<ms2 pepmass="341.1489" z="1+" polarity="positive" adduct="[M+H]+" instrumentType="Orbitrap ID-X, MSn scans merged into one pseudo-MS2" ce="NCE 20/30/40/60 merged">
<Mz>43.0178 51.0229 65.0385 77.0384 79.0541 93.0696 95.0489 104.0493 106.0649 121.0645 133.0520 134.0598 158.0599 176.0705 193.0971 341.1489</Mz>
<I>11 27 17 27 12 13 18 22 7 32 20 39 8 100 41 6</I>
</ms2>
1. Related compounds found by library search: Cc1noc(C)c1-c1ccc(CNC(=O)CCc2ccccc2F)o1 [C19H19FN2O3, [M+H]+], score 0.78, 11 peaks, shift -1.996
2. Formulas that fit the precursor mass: C11H24N4O6S (-0.1 ppm), C13H21N6O3P (+1.0 ppm), C19H20N2O4 (-2.0 ppm), C9H22Cl2N10 (+3.0 ppm), C18H23F2O2P (+3.7 ppm); 32 CHNOPSFCl formulas within 5 ppm
3. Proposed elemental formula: C19H20N2O4
4. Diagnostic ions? 77.0384 = phenyl
5. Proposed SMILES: Cc1noc(C)c1-c1ccc(CNC(=O)C(C)Oc2ccccc2)o1
